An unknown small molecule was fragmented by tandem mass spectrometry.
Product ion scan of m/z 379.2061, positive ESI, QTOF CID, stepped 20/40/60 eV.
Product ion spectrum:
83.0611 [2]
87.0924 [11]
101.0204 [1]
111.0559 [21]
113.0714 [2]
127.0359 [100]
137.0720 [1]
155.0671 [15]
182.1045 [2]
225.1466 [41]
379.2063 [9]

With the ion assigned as [M+H]+, the free molecule has mass 379.2061 - 1.0073 = 378.1988.
57 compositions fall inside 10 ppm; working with C18H24F2N6O (+2.3 ppm; RDBE 9).
Assigned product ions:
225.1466 C9H17N6O+, loss of C9H8F2
155.0671 C9H9F2+, loss of C9H16N6O
111.0559 C5H7N2O+, loss of C13H18F2N4
87.0924 C4H11N2+, loss of C14H14F2N4O
Substructure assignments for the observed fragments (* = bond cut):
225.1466 *N1CCN(C(=O)c2cn(CCN)nn2)CC1
155.0671 *C(CC)c1ccc(F)cc1F
111.0559 *C(=O)N1CCN(*)CC1
87.0924 *N1CCN(*)CC1
Identified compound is 2-(4-{4-[1-(2,4-difluorophenyl)propyl]piperazine-1-carbonyl}-1H-1,2,3-triazol-1-yl)ethan-1-amine; C18H24F2N6O; n1nc(C(=O)N2CCN(C(CC)c3ccc(F)cc3F)CC2)cn1CCN
